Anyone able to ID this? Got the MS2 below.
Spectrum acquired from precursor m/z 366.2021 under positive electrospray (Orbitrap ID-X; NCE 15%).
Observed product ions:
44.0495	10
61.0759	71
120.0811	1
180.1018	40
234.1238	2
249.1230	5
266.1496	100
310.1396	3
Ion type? [M+H]+
Which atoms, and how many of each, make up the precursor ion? C18H28N3O5+
What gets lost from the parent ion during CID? C5H8O2 (C5H8O2 (Boc group as isobutene + CO2)) to 266.1496
Formula: C18H27N3O5
Present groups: ester; methoxy; urea; carbamate; benzene ring
Please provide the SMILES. COC(=O)C(Cc1ccccc1)NC(=O)NCCNC(=O)OC(C)(C)C
